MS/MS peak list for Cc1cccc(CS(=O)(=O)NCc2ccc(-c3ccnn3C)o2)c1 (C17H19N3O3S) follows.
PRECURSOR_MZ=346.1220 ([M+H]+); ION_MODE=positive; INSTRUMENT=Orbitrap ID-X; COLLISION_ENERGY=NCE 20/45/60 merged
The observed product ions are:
major: m/z 162.0659 / 346.1213
moderate: m/z 105.0696 / 119.0600 / 148.0629 / 161.0708 / 176.0817 / 177.0896
